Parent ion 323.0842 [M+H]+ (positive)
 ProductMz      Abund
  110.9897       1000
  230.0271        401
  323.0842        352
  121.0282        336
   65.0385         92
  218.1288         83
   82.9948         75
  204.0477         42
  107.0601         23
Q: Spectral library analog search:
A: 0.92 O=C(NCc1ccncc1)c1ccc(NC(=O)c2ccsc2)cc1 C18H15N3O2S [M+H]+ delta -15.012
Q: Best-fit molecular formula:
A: C18H14N2O2S
Q: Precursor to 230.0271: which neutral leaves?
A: C6H7N
Q: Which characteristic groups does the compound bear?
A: amide, benzene ring, thiophene
Q: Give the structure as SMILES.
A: O=C(Nc1ccccc1)c1ccc(NC(=O)c2cccs2)cc1
Q: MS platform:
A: Orbitrap ID-X, MSn scans merged into one pseudo-MS2
Q: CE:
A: stepped or merged NCE 20/30/40/60
